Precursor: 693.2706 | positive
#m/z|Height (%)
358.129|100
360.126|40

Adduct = [2M+Na]+
Formula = C17H22ClN3O2
Fragments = 358.129 C17H22ClN3NaO2+
Instrument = Bruker timsTOF Pro 2
Collision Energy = 20 eV
Ccs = 247.1
